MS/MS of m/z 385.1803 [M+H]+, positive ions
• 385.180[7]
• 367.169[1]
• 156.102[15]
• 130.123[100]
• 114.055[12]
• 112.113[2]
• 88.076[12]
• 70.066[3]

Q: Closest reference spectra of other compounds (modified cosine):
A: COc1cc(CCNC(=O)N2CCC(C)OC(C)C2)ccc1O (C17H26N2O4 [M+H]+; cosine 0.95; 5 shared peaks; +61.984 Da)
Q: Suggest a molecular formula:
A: C18H28N2O5S
Q: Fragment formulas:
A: 156.102 C8H14NO2+, 130.123 C7H16NO+, 114.055 C5H8NO2+, 88.076 C4H10NO+
Q: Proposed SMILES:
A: O(C)CCS(=O)(=O)c1ccc(CNC(=O)N2CCC(C)OC(C)C2)cc1
Q: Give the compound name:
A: rac-(2R,7S)-N-{[4-(2-methoxyethanesulfonyl)phenyl]methyl}-2,7-dimethyl-1,4-oxazepane-4-carboxamide
Q: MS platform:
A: Bruker timsTOF Pro 2
Q: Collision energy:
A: 20 eV
Q: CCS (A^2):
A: 197.8
